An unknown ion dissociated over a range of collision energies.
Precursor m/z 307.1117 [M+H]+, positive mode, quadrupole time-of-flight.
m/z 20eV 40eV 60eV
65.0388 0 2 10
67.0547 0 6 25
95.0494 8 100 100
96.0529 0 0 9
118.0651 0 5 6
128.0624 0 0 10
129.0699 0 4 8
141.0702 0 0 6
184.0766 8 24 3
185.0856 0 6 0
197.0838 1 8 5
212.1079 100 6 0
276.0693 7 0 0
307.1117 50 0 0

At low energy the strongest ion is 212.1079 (C14H14NO+), but at high energy 95.0494 (C6H7O+) outgrows it.
Key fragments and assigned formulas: 212.1079 C14H14NO+, 184.0766 C12H10NO+, 95.0494 C6H7O+, 67.0547 C5H7+. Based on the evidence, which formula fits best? C15H18N2O3S. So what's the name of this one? 1-(cyclopent-1-ene-1-carbonyl)-N-methyl-2,3-dihydro-1H-indole-6-sulfonamide. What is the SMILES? CNS(=O)(=O)c1ccc2c(c1)N(C(=O)C1=CCCC1)CC2.
